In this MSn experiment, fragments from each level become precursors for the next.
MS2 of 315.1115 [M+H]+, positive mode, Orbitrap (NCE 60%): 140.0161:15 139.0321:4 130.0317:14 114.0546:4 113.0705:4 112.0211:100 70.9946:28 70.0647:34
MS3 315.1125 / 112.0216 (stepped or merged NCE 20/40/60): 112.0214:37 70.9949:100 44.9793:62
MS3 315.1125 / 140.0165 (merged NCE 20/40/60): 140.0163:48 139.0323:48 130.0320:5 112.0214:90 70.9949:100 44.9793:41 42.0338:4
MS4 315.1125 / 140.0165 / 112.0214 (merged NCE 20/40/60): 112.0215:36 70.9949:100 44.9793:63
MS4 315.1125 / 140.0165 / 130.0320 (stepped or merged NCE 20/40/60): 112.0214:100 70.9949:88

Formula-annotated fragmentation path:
C12H19N4O4S+, minus C7H13N3O4 gives C5H6NS+
C12H19N4O4S+, minus C6H13N3O3 gives C6H6NOS+, minus CO gives C5H6NS+
Proposed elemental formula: C12H18N4O4S. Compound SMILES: Cc1nc(CC(=O)NC(CCCNC(N)=O)C(=O)O)cs1.
